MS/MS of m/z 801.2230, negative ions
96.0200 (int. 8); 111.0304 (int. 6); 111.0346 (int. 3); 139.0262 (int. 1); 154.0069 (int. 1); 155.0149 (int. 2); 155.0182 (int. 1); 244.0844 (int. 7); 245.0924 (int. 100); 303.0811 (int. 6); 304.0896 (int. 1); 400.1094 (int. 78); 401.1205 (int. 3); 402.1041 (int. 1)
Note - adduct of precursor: [2M-H]-. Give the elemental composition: C18H19N5O4S. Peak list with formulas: 303.0811 C15H15N2O3S-, 244.0844 C11H10N5O2-, 96.0200 C3H2N3O-. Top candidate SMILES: Cc1ccc(S(=O)(=O)N(C)c2ccc(C(=O)NCc3n[nH]c(=O)[nH]3)cc2)cc1. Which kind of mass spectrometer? Bruker timsTOF Pro 2. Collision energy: 60 eV. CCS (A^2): 256.3.
